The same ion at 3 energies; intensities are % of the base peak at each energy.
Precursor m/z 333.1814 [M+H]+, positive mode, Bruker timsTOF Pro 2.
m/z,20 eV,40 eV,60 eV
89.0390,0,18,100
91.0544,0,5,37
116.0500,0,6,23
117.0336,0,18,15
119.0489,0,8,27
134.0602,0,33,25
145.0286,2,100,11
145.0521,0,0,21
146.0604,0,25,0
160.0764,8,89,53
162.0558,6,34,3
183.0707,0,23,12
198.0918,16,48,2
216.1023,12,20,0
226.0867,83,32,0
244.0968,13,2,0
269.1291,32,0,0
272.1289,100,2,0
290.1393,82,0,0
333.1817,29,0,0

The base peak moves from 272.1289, C16H18NO3+, at the lowest energy to 89.0390, C7H5+, at the highest.
{"formula": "C18H24N2O4", "smiles": "CCOC1CC(O)(CNC(=O)C2CN(C)C(=O)c3ccccc32)C1"}
